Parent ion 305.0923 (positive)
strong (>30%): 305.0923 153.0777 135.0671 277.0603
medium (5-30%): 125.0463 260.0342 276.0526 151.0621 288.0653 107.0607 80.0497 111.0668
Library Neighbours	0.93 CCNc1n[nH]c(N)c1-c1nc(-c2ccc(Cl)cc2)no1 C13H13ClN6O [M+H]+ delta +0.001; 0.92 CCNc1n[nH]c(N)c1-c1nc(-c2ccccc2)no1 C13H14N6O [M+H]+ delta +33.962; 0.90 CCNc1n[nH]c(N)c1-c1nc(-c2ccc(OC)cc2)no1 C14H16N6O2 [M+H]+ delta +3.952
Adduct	[M+H]+
Formula	C13H13ClN6O
Precursor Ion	C13H14ClN6O+
Rdbe	10
Groups	benzene ring, pyrazole, aryl chloride
Smiles	CCNc1n[nH]c(N)c1-c1nc(-c2cccc(Cl)c2)no1
Name	4-[3-(3-chlorophenyl)-1,2,4-oxadiazol-5-yl]-N3-ethyl-1H-pyrazole-3,5-diamine
Instrument	Bruker timsTOF Pro 2
Collision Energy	20/40/60 eV combined
Ccs	176.3
